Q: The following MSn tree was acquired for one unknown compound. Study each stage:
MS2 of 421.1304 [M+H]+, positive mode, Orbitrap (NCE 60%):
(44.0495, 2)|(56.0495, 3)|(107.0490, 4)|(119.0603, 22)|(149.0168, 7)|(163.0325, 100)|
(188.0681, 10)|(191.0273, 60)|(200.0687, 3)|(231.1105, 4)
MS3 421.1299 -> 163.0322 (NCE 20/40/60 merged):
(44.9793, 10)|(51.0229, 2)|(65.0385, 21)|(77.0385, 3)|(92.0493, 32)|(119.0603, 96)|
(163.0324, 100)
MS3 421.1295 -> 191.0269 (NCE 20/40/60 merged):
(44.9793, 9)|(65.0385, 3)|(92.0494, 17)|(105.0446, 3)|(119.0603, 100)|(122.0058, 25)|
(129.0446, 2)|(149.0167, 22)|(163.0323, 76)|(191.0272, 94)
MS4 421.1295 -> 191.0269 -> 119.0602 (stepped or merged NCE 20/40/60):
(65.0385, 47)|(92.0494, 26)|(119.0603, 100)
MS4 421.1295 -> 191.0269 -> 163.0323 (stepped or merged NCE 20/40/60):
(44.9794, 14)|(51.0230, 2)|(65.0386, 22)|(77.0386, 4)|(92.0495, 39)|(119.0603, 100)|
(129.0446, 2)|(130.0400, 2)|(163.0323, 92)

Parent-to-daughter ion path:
C20H20F3N4OS+ -(C12H13F3N2O)-> C8H7N2S+
C20H20F3N4OS+ -(C11H13F3N2)-> C9H7N2OS+ -(C2OS)-> C7H7N2+
C20H20F3N4OS+ -(C11H13F3N2)-> C9H7N2OS+ -(CO)-> C8H7N2S+
FORMULA: C20H19F3N4OS
SMILES: O=C(CSc1nc2ccccc2[nH]1)N1CCN(c2cccc(C(F)(F)F)c2)CC1
